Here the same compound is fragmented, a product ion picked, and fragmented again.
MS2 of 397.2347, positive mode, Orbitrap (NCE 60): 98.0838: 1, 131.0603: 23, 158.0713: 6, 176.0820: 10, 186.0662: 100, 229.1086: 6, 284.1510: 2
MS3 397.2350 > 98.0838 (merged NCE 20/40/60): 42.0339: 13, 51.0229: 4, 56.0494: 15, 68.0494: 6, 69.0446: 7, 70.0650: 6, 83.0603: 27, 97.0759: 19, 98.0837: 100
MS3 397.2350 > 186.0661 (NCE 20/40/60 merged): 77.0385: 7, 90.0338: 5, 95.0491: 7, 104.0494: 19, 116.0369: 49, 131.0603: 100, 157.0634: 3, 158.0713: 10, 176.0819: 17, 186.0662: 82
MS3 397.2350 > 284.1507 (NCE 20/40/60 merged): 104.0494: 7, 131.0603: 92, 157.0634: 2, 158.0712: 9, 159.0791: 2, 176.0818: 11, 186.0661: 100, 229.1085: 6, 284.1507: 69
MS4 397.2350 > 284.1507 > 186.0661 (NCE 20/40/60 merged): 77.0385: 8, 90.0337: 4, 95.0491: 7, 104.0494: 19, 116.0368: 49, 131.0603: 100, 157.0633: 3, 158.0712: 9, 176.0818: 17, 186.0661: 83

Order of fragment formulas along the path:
C21H29N6O2+ -(C16H19N4O2)-> C5H10N2+
C21H29N6O2+ -(C11H21N3O)-> C10H8N3O+
C21H29N6O2+ -(C6H11NO)-> C15H18N5O+ -(C5H10N2)-> C10H8N3O+
- Adduct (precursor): [M+H]+
- Composition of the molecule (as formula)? C21H28N6O2
- Structure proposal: CNc1ncnc2cc(C(=O)N3CCN(CC(=O)N4CCCCC4)CC3)ccc12
